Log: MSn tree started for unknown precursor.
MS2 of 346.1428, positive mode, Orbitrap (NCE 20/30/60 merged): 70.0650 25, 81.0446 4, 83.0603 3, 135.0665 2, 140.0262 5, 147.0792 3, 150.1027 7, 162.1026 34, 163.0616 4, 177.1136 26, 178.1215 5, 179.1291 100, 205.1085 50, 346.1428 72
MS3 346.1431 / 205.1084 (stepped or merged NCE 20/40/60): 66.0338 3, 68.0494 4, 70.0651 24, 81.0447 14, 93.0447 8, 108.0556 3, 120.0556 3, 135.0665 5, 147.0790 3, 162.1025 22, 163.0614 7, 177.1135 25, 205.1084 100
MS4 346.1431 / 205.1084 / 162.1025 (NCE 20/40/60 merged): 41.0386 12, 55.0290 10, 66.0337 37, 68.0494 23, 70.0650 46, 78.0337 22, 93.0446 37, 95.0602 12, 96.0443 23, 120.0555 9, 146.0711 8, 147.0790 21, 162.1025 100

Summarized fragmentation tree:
C17H21ClN5O+, minus C7H8ClN gives C10H13N4O+, minus CHNO gives C9H12N3+
ADDUCT: [M+H]+
FORMULA: C17H20ClN5O
SMILES: Cc1ccc(NC(=O)NCc2ccnc(N3CCCC3)n2)c(Cl)c1
